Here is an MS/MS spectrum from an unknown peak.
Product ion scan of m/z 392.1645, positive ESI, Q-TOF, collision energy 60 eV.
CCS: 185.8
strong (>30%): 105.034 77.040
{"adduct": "[M+H]+", "neutral_mass": "391.1566", "precursor_ion": "C19H26N3O4S+", "fragments": "105.034 C7H5O+; 77.040 C6H5+", "diagnostic_ions": "105.034 = benzoyl; 77.040 = phenyl", "formula": "C19H25N3O4S", "rdbe": "9", "groups": "amide; sulfonamide; benzene ring; piperidine", "smiles": "o1nc(C(C)C)cc1CNS(=O)(=O)C1CCCN(C(=O)c2ccccc2)C1", "name": "1-benzoyl-N-{[3-(propan-2-yl)-1,2-oxazol-5-yl]methyl}piperidine-3-sulfonamide"}
